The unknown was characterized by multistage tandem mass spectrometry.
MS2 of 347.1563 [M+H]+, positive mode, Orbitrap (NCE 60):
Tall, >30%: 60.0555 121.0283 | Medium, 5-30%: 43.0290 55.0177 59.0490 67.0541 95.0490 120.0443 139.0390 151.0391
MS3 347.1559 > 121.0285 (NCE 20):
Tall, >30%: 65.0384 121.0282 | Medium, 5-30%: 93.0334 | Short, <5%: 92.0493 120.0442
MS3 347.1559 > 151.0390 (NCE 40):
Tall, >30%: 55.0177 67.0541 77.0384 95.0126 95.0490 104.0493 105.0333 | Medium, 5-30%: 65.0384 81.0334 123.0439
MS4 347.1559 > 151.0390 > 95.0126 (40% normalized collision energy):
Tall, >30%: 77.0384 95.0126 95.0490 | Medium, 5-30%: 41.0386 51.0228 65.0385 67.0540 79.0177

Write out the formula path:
C13H23N4O7+ -(C6H18N4O5)-> C7H5O2+
C13H23N4O7+ -(C5H16N4O4)-> C8H7O3+ -(C3H4O)-> C5H3O2+
{"formula": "C13H22N4O7", "class": "Carboxylic acid derivatives", "smiles": "COC(C(O)CO)C1OC(C(=O)O)=CC(N=C(N)N)C1NC(C)=O", "name": "Laninamivir"}
